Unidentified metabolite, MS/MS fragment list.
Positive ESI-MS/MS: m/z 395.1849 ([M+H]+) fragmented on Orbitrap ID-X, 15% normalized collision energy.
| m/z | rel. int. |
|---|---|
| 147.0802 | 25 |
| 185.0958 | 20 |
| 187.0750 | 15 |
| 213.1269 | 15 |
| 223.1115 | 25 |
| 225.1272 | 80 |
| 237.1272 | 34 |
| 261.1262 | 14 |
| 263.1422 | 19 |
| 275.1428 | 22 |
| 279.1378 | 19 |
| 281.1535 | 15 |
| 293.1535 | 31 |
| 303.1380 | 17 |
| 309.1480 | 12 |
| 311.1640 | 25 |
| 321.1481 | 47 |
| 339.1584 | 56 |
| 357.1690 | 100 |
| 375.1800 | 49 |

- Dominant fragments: 375.1800 C21H27O6+, 357.1690 C21H25O5+, 339.1584 C21H23O4+, 321.1481 C21H21O3+, 311.1640 C20H23O3+, 237.1272 C17H17O+, 225.1272 C16H17O+, 147.0802 C10H11O+
- Chemical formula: C21H27FO6
- What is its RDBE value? 8
- Which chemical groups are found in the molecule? ketone, alcohol, steroid-type tetracycle
- Name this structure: triamcinolone
- Structure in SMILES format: CC12C=CC(=O)C=C1CCC1C3CC(O)C(O)(C(=O)CO)C3(C)CC(O)C12F
